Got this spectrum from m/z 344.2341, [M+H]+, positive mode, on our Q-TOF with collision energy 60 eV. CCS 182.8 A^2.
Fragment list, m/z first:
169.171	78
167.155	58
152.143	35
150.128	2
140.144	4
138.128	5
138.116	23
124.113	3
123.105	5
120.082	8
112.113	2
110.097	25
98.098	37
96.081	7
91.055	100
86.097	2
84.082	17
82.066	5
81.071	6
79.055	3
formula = C20H29N3O2
smiles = CCC1CN2CCCCC2CN1C(=O)CNC(=O)Cc1ccccc1
